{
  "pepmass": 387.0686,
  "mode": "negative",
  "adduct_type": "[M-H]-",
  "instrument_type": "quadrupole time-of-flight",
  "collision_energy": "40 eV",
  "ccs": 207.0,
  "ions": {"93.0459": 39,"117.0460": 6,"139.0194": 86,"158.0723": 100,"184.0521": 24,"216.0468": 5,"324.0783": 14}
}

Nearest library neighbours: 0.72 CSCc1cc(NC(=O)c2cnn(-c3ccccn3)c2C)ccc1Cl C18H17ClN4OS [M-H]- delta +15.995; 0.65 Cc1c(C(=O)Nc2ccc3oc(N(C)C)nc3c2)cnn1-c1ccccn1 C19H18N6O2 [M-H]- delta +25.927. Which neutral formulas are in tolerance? C18H17ClN4O2S (-0.5 ppm), C14H18ClF4N2O2P (+7.3 ppm), C21H19ClFO2P (-9.4 ppm); 208 CHNOPSFCl formulas within 10 ppm. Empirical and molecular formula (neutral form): C18H17ClN4O2S. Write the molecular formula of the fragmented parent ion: C18H16ClN4O2S-. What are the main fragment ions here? 324.0783 C17H14N3O2S-, 184.0521 C10H6N3O-, 158.0723 C9H8N3-, 93.0459 C5H5N2-. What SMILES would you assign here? CS(=O)Cc1cc(NC(=O)c2cnn(-c3ccccn3)c2C)ccc1Cl.
